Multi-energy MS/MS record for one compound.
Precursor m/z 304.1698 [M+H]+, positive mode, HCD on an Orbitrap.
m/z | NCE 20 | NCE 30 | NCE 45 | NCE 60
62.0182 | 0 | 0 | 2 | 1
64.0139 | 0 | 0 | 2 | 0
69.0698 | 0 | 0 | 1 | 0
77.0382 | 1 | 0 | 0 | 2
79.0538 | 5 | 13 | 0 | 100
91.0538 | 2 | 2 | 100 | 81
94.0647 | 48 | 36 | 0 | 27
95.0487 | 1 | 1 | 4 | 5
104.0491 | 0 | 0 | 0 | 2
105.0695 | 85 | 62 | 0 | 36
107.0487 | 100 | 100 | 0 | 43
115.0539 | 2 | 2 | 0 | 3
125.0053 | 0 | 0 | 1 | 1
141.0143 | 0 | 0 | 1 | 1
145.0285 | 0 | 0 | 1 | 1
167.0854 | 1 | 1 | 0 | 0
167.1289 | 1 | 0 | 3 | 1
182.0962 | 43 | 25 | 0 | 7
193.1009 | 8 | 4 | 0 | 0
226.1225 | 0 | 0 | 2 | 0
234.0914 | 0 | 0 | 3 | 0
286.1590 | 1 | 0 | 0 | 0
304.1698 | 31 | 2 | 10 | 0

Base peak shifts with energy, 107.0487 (C7H7O+) first, then 79.0538 (C6H7+) at the top of the ramp.
Q: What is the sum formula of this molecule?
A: C21H21NO
Q: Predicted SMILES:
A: OC(CC(Nc1ccccc1)c1ccccc1)c1ccccc1
